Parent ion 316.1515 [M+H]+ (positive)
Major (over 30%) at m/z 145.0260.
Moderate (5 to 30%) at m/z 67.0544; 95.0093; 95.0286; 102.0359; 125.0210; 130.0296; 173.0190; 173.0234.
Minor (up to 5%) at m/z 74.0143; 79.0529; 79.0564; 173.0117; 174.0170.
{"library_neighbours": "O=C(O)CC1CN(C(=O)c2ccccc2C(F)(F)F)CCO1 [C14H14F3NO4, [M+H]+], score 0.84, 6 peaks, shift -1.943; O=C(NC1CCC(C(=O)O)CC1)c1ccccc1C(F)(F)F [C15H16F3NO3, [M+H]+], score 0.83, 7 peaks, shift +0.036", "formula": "C16H20F3NO2", "smiles": "O=C(NCC1(O)CCCCCC1)c1ccccc1C(F)(F)F", "instrument": "Bruker timsTOF Pro 2", "collision_energy": "60 eV", "ccs": "166.8"}
